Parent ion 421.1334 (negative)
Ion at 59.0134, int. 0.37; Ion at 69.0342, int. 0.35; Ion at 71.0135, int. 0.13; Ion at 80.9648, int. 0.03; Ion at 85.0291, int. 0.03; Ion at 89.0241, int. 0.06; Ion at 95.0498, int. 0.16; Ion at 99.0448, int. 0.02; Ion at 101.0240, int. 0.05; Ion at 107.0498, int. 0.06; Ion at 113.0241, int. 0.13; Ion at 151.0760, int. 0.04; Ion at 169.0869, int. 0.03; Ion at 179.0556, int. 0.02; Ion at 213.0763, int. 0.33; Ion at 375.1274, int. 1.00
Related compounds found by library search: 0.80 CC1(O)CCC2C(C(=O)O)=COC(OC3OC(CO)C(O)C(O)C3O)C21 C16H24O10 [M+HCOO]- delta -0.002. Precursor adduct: [M+HCOO]-. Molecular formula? C16H24O10. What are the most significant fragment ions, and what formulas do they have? 375.1274 C16H23O10-; 213.0763 C10H13O5-; 113.0241 C5H5O3-; 95.0498 C6H7O-; 89.0241 C3H5O3-; 71.0135 C3H3O2-; 69.0342 C4H5O-; 59.0134 C2H3O2-. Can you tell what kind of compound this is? Lipids and lipid-like molecules > Prenol lipids > Terpene glycosides. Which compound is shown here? Loganic acid. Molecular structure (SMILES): O=C(O)C1=COC(OC2OC(CO)C(O)C(O)C2O)C2C1CC(O)C2C. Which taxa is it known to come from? Strychnos lucida, Strychnos nux-vomica, Strychnos axillaris, Cistanche tubulosa and 61 more. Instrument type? Orbitrap ID-X. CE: merged NCE 15/20/60.
